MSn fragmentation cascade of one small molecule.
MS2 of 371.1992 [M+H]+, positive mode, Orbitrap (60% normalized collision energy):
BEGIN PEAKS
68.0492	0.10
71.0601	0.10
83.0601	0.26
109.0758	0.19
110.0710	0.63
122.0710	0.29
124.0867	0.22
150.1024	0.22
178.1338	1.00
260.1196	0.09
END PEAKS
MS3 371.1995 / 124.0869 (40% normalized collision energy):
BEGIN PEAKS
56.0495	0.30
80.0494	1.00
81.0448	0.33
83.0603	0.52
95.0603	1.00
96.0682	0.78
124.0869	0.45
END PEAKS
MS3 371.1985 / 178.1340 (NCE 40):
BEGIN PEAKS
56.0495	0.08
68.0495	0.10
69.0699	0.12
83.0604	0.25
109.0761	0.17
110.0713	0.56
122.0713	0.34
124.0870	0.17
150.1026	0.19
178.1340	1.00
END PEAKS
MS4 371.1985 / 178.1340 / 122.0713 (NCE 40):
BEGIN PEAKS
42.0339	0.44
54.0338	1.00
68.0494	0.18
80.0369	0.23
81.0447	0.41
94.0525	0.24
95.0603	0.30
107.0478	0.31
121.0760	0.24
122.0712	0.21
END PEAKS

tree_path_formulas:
C19H24FN6O+, minus C13H14FN3O gives C6H10N3+
C19H24FN6O+, minus C9H8FN3O gives C10H16N3+, minus C4H8 gives C6H8N3+
Write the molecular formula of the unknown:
C19H23FN6O
Please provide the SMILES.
c1cc(OC)c(F)c2ncnc(NC3CCCN(c4cc(C)nn4C)C3)c12
